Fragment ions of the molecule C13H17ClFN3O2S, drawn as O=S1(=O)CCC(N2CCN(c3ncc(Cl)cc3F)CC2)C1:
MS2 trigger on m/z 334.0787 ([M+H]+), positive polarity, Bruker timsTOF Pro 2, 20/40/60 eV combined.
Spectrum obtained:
strong (>30%): 334.0792 [C13H18ClFN3O2S+] 173.0275 [C7H7ClFN2+] 162.0589 [C6H12NO2S+]
medium (5-30%): 201.0499 199.0436 [C9H9ClFN2+] 171.0123 [C7H5ClFN2+] 147.0127 [C5H5ClFN2+] 129.9859 [C5H2ClFN+]
weak (<5%): 254.0854 [C12H14ClFN3+] 159.0125 [C6H5ClFN2+] 146.0173 137.0513 [C7H6FN2+]
CCS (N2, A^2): 173.9
